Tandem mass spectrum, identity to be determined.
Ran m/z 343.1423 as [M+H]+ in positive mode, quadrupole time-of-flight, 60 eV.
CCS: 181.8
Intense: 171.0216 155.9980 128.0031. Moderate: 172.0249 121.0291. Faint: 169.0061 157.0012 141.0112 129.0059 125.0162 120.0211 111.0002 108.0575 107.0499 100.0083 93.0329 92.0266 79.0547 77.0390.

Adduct [M+H]+ -> M = 343.1423 - 1.0073 = 342.1350 Da
Formula: C16H23ClN2O4, +1.1 ppm, RDBE 6 (one of 63 candidates at 10 ppm).
Breaking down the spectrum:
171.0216 C8H8ClO2+, loss of C8H16N2O2
155.9980 C7H5ClO2+, loss of C9H19N2O2
128.0031 C6H5ClO+, loss of C10H19N2O3
121.0291 C7H5O2+, loss of C9H19ClN2O2
77.0390 C6H5+, loss of C10H19ClN2O4; phenyl
Bond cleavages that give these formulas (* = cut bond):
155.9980 *Oc1c(Cl)cc(*)cc1OC
The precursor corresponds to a C16H23ClN2O4 species with structure CCOc1c(Cl)cc(CN2CCOC(C)C2C(N)=O)cc1OC.
